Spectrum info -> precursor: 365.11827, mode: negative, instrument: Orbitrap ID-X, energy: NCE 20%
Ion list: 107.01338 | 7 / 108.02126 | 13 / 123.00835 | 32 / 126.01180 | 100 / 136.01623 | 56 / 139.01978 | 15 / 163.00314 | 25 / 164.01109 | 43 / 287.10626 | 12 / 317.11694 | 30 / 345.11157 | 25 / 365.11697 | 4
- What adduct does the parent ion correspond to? [M-H]-
- Assigned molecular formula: C22H19FO4
- Structure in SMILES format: Cc1ccccc1-c1cccc(COc2ccc(OCC(=O)O)c(F)c2)c1
